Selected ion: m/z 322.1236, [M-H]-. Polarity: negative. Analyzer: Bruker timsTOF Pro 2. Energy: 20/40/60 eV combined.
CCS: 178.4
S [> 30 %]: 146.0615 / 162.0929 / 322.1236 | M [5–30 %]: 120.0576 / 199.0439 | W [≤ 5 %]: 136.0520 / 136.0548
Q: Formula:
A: C15H21N3O3S
Q: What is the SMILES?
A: CCc1nn(C)cc1NS(=O)(=O)c1cc(C)c(OC)cc1C
Q: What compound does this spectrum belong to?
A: N-(3-ethyl-1-methyl-1H-pyrazol-4-yl)-4-methoxy-2,5-dimethylbenzene-1-sulfonamide
